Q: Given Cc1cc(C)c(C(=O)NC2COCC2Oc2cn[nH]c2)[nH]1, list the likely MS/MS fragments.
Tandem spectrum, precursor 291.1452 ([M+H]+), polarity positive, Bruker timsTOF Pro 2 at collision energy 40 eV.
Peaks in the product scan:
94.0659 = 0.11 = C6H8N+ / 96.0813 = 0.03 = C6H10N+ / 122.0608 = 1.00 = C7H8NO+ / 191.1187 = 0.08 = C11H15N2O+
CCS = 162.8
